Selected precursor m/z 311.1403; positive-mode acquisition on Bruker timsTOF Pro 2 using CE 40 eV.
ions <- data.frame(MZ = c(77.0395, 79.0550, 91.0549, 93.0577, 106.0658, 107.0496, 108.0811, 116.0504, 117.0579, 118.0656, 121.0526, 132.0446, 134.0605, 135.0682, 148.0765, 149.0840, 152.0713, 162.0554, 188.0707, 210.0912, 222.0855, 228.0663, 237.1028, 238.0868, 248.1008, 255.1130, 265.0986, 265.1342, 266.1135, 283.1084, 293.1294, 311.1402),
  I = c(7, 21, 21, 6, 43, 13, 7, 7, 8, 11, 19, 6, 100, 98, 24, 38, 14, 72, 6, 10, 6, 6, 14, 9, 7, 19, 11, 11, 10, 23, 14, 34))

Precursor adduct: [M+H]+. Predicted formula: C18H18N2O3. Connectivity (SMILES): O1CCCc2cc(NC(=O)c3cc(C4CC4)[nH]c(=O)c3)ccc21.
